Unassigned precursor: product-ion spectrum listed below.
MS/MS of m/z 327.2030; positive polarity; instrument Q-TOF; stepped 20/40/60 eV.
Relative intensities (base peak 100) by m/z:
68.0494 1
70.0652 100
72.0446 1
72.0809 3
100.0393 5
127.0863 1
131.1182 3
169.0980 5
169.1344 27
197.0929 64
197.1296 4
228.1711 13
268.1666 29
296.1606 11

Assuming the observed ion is [M+H]+, M is 327.2030 - 1.0073 = 326.1957 Da.
Taking C15H26N4O4 from the 25 candidates at 10 ppm (+1.0 ppm error, RDBE 5).
Fragment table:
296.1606 C14H22N3O4+, loss of methylamine (CH5N)
268.1666 C13H22N3O3+, loss of C2H5NO
228.1711 C11H22N3O2+, loss of C4H5NO2
197.0929 C9H13N2O3+, loss of C6H14N2O
169.1344 C9H17N2O+, loss of C6H10N2O3
169.0980 C8H13N2O2+, loss of C7H14N2O2
70.0652 C4H8N+, loss of C11H19N3O4; pyrrolinium (proline/pyrrolidine immonium)
Which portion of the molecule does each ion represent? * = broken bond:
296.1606 *C(=O)C(NC(=O)C1CCCN1C(=O)CNC(C)=O)C(C)C
228.1711 *N1CCCC1C(=O)NC(C(=O)NC)C(C)C
197.0929 *C(=O)C1CCCN1C(=O)CNC(C)=O
169.1344 *C(NC(=O)C1CCCN1*)C(C)C
Answer: C15H26N4O4, CNC(=O)C(NC(=O)C1CCCN1C(=O)CNC(C)=O)C(C)C
